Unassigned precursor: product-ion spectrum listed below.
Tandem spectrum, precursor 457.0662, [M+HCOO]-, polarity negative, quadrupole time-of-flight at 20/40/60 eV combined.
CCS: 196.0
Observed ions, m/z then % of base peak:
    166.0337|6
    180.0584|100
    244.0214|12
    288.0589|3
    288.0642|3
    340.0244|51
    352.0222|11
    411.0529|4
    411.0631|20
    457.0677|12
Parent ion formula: C19H22ClN2O5S2-
Precursor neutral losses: CH2O2 (formic acid from the adduct) to 411.0631
Chemical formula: C18H21ClN2O3S2
Ring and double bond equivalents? 9
Predicted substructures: amide; aniline nitrogen; sulfonamide; benzene ring; thiophene; aryl chloride
Proposed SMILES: C1N(S(=O)(=O)c2ccc(CCNC(C)=O)s2)c2cccc(Cl)c2C1(C)C
